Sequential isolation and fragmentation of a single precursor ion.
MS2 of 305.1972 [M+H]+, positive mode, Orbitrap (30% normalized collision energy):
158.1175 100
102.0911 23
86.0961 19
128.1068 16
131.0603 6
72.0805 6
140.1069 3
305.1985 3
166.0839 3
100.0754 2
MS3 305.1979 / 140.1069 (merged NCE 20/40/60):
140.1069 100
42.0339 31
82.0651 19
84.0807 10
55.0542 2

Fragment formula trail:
C16H25N4O2+, minus C8H11N3O gives C8H14NO+
1. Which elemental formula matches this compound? C16H24N4O2
2. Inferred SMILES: CC1COCC(CO)(CNCc2cccc3[nH]ncc23)N1C
